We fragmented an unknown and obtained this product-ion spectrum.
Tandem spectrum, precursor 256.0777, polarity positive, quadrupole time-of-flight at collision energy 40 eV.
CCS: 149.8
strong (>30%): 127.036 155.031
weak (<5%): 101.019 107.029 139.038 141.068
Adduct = [M+H]+
Neutral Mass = 255.0707
Fragments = 155.031 C8H5F2O+; 127.036 C7H5F2+
Formula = C12H11F2NO3
Smiles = Cc1cc(F)c(C(=O)NC2(C(=O)O)CC2)cc1F
